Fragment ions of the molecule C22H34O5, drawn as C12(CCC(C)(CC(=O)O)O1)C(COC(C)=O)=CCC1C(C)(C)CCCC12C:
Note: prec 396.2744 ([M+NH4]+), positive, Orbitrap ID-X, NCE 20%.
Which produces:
tall: 201.1638,319.2267
medium: 131.0703,157.0859,241.1951,301.2162
short: 113.0597,143.0704,145.1013,163.1482,177.1639,187.1483,209.1172,231.1381,283.2058
